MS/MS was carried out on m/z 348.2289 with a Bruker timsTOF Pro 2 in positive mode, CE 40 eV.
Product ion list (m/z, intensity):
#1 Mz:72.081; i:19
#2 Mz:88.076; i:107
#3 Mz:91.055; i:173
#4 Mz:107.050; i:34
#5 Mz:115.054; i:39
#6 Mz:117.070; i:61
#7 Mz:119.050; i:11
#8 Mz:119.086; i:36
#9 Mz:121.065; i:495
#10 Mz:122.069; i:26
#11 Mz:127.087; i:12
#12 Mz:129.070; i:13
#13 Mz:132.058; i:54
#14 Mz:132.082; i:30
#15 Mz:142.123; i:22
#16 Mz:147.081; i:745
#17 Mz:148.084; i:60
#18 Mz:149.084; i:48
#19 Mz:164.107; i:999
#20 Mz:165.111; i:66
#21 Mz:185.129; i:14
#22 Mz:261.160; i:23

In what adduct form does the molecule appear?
[M+H]+
Which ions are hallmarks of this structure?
91.055 = benzyl/tropylium
Molecular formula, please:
C19H29N3O3
Deduced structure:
COc1ccc(C2CC2NC(=O)NCC(C)(C)N2CCOCC2)cc1
